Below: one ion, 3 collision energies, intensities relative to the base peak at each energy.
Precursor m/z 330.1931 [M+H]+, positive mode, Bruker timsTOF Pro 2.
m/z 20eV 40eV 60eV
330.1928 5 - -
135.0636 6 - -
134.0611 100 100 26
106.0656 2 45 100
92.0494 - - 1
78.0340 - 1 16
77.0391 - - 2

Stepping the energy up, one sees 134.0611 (C8H8NO+) lose its lead to 106.0656 (C7H8N+).
{"formula": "C17H23N5O2", "smiles": "CCn1c(C2CCN(C(=O)CCc3ccccn3)CC2)n[nH]c1=O"}
